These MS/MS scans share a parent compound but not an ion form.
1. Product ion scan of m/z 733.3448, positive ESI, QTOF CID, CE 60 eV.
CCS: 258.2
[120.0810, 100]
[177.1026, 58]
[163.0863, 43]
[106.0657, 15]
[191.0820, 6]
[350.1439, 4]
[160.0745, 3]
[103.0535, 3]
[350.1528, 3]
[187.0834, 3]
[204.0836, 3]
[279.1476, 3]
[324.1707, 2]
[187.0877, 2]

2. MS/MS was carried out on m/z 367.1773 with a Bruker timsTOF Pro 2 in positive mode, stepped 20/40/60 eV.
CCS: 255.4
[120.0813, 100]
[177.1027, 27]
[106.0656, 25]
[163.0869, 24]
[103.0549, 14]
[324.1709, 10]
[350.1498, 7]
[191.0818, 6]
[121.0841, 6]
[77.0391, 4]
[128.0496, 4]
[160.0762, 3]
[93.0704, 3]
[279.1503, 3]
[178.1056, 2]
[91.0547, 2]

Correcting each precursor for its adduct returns 366.1688 from 733.3448 as [2M+H]+; 366.1700 from 367.1773 as [M+H]+.
Which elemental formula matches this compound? C20H22N4O3. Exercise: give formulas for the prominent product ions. from the [2M+H]+ precursor, 191.0820 C10H11N2O2+, 177.1026 C10H13N2O+, 163.0863 C9H11N2O+, 120.0810 C8H10N+, 106.0657 C7H8N+. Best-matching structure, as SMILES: C(Cc1ccccc1)(NC(N)=O)C(=O)NC1CCN(c2ccccc2)C1=O.
